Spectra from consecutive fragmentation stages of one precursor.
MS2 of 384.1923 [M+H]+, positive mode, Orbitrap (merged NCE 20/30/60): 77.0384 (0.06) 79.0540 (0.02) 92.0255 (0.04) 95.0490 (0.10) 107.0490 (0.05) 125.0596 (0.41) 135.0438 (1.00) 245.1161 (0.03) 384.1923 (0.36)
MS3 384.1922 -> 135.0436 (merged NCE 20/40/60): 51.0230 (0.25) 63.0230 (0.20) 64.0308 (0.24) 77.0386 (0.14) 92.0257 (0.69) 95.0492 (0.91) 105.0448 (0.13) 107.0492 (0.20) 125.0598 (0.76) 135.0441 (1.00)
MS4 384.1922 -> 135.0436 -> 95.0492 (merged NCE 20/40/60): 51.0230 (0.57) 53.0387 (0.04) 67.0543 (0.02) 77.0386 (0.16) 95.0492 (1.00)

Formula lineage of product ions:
C21H26N3O4+ -(C13H19N3O2)-> C8H7O2+ -(C2O)-> C6H7O+
Composition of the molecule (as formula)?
C21H25N3O4
What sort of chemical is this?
Benzene and substituted derivatives / Anilides
Structural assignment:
COC(=O)c1ccc(N2CCN(C)CC2)c(NC(=O)c2cccc(OC)c2)c1
